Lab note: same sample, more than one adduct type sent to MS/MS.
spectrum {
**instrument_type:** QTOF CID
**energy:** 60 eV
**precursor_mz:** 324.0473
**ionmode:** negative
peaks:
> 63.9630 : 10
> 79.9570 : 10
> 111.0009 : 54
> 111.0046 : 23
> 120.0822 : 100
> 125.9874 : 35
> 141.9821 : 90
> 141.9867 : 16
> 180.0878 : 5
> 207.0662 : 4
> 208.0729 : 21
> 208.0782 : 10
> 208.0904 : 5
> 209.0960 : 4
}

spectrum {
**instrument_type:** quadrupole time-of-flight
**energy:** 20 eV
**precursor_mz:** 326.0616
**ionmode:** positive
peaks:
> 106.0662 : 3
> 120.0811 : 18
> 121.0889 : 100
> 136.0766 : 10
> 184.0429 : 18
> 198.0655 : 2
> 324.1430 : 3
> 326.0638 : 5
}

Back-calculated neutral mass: 325.0546 from 324.0473 as [M-H]-; 325.0543 from 326.0616 as [M+H]+.
FORMULA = C15H16ClNO3S
FRAGMENTS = from the [M+H]+ precursor, 184.0429 C8H10NO2S+; 121.0889 C8H11N+; 120.0811 C8H10N+
SMILES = COc1ccc(Cl)cc1S(=O)(=O)Nc1cccc(C)c1C
